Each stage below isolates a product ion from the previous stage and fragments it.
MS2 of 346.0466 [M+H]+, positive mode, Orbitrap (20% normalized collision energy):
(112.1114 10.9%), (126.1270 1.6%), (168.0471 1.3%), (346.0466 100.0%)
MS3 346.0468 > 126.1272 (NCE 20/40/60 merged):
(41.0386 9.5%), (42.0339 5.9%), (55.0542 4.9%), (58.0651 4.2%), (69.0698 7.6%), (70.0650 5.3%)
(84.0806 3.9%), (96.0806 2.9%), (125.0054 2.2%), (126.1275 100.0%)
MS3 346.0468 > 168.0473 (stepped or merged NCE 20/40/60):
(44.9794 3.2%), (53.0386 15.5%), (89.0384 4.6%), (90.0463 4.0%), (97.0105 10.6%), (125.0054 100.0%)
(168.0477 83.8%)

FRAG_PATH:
C14H21BrNO2S+ -(C6H5BrO2S)-> C8H16N+
C14H21BrNO2S+ -(C6H11BrO)-> C8H10NOS+
{"formula": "C14H20BrNO2S", "smiles": "CC(CS(=O)(=O)c1ccc(Br)cc1)N1CCCCC1"}
